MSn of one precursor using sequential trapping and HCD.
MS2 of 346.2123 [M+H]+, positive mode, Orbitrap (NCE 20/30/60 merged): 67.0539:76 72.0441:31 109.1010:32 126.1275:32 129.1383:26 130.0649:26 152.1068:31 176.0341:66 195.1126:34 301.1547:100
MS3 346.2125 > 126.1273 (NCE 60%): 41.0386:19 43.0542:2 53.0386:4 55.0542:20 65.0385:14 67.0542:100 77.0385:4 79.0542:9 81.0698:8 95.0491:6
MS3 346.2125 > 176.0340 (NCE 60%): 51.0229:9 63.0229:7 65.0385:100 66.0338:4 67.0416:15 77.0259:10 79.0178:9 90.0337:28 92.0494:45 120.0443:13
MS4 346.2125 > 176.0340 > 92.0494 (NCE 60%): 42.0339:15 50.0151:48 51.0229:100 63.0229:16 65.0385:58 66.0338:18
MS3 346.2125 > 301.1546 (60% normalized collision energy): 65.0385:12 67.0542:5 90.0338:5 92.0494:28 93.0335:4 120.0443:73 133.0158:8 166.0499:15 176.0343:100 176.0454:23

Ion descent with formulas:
C19H28N3O3+ -(C11H12N2O3)-> C8H16N+
C19H28N3O3+ -(C10H22N2)-> C9H6NO3+ -(C3O3)-> C6H6N+
C19H28N3O3+ -(C2H7N)-> C17H21N2O3+
{"formula": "C19H27N3O3", "smiles": "COc1ccc(C(=O)N(C)C)cc1NC(=O)N1CCCC1C1CCC1"}
